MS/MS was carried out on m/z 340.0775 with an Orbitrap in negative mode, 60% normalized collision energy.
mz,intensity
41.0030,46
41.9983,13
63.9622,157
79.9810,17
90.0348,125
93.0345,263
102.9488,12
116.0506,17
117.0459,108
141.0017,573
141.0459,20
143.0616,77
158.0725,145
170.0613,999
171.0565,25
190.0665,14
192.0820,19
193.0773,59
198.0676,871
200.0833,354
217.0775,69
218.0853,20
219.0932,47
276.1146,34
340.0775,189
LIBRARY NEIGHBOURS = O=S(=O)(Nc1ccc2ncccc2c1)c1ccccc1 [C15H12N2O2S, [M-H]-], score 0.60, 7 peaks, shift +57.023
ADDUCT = [M-H]-
NEUTRAL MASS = 341.0834
FORMULA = C17H15N3O3S
PRECURSOR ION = C17H14N3O3S-
RDBE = 12
SMILES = Cn1nc(-c2ccccc2NS(=O)(=O)c2ccccc2)ccc1=O
